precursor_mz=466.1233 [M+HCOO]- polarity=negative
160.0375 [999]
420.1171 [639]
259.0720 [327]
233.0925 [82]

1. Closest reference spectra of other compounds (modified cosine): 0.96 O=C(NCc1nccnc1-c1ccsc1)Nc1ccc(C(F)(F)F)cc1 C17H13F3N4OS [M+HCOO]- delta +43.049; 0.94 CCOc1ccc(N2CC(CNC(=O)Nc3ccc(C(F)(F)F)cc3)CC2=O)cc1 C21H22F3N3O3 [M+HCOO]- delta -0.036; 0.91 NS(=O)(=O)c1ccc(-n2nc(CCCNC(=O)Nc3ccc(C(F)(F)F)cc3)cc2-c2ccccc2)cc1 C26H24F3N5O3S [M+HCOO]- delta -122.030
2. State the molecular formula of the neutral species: C20H18F3N3O4
3. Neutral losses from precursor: CH2O2 (formic acid from the adduct) to 420.1171
4. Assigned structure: c1c(N2CC(CNC(=O)Nc3cccc(C(F)(F)F)c3)CC2=O)ccc2c1OCO2
5. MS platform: Orbitrap ID-X
6. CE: NCE 20%
